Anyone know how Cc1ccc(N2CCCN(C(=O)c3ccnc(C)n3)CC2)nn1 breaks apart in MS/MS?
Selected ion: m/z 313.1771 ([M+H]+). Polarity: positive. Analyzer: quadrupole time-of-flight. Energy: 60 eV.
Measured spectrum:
# BIG PEAKS [over 30%]
93.0455 [C5H5N2+]	122.0720 [C6H8N3+]
# MID-SIZE PEAKS [5 to 30%]
95.0616 [C5H7N2+]	110.0724 [C5H8N3+]	120.0567 [C6H6N3+]	134.0719 [C7H8N3+]	136.0876 [C7H10N3+]	148.0877 [C8H10N3+]	150.0671 [C7H8N3O+]	150.1032 [C8H12N3+]
# SMALL PEAKS [up to 5%]
78.0349 [C5H4N+]	80.0507 [C5H6N+]	107.0614 [C6H7N2+]	109.0768 [C6H9N2+]	121.0411 [C6H5N2O+]	121.0769 [C7H9N2+]	148.0641
CCS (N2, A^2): 168.7
